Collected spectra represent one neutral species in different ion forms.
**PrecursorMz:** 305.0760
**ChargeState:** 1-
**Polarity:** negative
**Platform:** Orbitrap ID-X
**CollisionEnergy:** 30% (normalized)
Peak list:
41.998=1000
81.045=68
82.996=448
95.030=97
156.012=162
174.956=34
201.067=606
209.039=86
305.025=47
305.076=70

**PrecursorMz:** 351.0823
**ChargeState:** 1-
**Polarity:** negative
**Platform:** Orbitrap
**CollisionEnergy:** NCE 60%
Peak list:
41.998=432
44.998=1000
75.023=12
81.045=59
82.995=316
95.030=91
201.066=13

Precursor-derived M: 306.0833 from 305.0760 as [M-H]-; 306.0841 from 351.0823 as [M+HCOO]-.
Proposed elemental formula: C15H15FN2O2S. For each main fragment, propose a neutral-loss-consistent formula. from the [M+HCOO]- precursor, 95.030 C6H4F-, 82.995 C4H3S-, 81.045 C4H5N2-, 41.998 CNO-. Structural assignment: O=C(NCCCNC(=O)c1ccccc1F)c1cccs1.
